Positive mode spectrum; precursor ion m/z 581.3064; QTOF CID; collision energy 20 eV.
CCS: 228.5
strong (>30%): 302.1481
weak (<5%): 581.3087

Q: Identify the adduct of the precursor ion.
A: [2M+Na]+
Q: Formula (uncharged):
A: C14H21N3O3
Q: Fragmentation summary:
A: 302.1481 C14H21N3NaO3+
